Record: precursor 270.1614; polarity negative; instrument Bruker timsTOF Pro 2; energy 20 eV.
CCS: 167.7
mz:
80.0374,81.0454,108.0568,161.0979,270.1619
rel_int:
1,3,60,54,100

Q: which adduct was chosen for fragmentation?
[M-H]-
Predicted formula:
C16H21N3O
Calculated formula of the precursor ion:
C16H20N3O-
Major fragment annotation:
161.0979 C11H13O-; 108.0568 C5H6N3-; 81.0454 C4H5N2-
Rings/DBs:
8
Candidate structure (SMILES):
C1CC(CNCc2ncc[nH]2)(c2ccccc2)CCO1
